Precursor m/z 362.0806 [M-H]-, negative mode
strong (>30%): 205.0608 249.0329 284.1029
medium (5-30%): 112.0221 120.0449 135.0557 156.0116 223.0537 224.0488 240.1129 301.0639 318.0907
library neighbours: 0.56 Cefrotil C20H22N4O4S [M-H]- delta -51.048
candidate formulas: C16H17N3O5S (-2.8 ppm), C13H19Cl2N5O3 (+3.8 ppm), C12H19ClN5O4P (+4.3 ppm); 54 CHNOPSFCl formulas within 5 ppm
formula: C16H17N3O5S
fragments: 284.1029 C15H14N3O3-; 249.0329 C11H9N2O3S-; 223.0537 C10H11N2O2S-; 205.0608 C10H9N2O3-; 156.0116 C6H6NO2S-; 135.0557 C7H7N2O-; 120.0449 C7H6NO-; 112.0221 C5H6NS-
smiles: N(C(=O)C(N)c1ccc(O)cc1)C1C(=O)N2C(C(=O)O)=C(C)CSC12
name: cefadroxil
instrument: Orbitrap ID-X
collision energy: 15% (normalized)
